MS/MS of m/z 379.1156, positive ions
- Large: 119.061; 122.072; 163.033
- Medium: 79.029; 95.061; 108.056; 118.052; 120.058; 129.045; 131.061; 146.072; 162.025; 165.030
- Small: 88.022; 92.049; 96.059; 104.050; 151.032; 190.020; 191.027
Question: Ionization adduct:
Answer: [M+H]+
Question: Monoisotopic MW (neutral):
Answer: 378.1074
Question: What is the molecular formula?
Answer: C16H16F2N6OS
Question: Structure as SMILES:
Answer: O=C(Cn1c(SC(F)F)nc2ccccc21)NCCNc1cnccn1
Question: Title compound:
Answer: 2-{2-[(difluoromethyl)sulfanyl]-1H-1,3-benzodiazol-1-yl}-N-{2-[(pyrazin-2-yl)amino]ethyl}acetamide
Question: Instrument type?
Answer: Bruker timsTOF Pro 2
Question: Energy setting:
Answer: 60 eV
Question: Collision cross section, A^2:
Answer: 182.1
